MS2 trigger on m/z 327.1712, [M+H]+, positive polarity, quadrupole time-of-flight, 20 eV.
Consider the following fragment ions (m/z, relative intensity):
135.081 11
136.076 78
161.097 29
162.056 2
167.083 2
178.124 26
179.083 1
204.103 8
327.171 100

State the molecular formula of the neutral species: C19H22N2O3. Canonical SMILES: c12ccc(OC)cc1CCCN(C(=O)Nc1cccc(OC)c1)C2. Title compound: 7-methoxy-N-(3-methoxyphenyl)-2,3,4,5-tetrahydro-1H-2-benzazepine-2-carboxamide.
